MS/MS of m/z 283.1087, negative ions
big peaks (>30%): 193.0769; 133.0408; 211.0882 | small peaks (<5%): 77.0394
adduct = [M-H]-
formula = C16H16N2O3
fragments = 211.0882 C13H11N2O-; 193.0769 C13H9N2-; 133.0408 C7H5N2O-
smiles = COCC(=O)Nc1ccccc1NC(=O)c1ccccc1
instrument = Bruker timsTOF Pro 2
collision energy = 40 eV
ccs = 165.7
